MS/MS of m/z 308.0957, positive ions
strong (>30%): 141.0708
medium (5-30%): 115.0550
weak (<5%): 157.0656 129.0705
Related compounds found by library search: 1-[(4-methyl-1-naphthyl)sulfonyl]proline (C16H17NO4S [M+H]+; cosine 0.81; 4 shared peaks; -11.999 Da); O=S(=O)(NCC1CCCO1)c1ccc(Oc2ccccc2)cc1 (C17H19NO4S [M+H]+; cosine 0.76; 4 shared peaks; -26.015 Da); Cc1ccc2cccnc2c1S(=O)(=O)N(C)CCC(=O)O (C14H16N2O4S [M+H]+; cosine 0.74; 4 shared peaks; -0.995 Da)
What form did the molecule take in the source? [M+H]+
Q: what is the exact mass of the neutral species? 307.0878
Formulas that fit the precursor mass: C10H20F3NO2S2 (-1.1 ppm), C8H14F5N5S (-1.9 ppm), C15H17NO4S (+1.9 ppm), C12H16ClF2N3O2 (-4.8 ppm), C13H20ClFNO2P (-6.5 ppm); 48 CHNOPSFCl formulas within 10 ppm
Based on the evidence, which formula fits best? C15H17NO4S
Major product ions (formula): 141.0708 C11H9+
Which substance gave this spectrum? 2-(N-methyl-2-methylnaphthalene-1-sulfonamido)propanoic acid
Annotation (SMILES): Cc1ccc2ccccc2c1S(=O)(=O)N(C)C(C)C(=O)O
Instrument: Bruker timsTOF Pro 2
Collision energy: 40 eV
CCS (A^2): 160.7
